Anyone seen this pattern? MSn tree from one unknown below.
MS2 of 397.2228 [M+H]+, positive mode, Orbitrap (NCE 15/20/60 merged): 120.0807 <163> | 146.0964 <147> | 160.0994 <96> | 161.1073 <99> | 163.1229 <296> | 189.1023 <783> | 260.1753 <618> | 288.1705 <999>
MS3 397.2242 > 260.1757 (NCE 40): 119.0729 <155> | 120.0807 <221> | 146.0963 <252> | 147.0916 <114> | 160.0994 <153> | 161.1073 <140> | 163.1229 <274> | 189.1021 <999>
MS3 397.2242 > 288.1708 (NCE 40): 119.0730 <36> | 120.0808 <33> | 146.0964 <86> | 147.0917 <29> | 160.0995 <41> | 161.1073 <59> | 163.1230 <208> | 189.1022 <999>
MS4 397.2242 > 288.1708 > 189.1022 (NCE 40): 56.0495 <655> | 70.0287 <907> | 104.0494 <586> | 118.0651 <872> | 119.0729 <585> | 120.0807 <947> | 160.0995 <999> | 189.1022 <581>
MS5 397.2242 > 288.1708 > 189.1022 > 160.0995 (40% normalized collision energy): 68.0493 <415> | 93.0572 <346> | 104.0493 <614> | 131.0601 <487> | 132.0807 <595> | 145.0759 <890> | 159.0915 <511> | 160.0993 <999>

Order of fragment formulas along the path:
C22H29N4O3+ -(C7H7NO2)-> C15H22N3O+
C22H29N4O3+ -(C6H7NO)-> C16H22N3O2+ -(C5H9NO)-> C11H13N2O+ -(CHO)-> C10H12N2+
FORMULA: C22H28N4O3
SMILES: CC(C)C(NC(=O)N1CCN(c2ccccc2)CC1)C(=O)Nc1ccc(O)cc1
